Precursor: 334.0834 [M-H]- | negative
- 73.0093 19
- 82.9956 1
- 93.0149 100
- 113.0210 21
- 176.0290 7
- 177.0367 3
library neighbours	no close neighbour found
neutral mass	335.0904
formula	C16H15F2N3OS
fragments	176.0290 C8H6N3S-; 113.0210 C6H3F2-; 93.0149 C6H2F-
groups	alcohol, benzene ring, thiophene, pyrazole, aryl fluoride
smiles	OCCn1nc(-c2cccs2)cc1NCc1cc(F)ccc1F
name	2-(5-{[(2,5-difluorophenyl)methyl]amino}-3-(thiophen-2-yl)-1H-pyrazol-1-yl)ethan-1-ol
instrument	Bruker timsTOF Pro 2
collision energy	60 eV
ccs	178.8
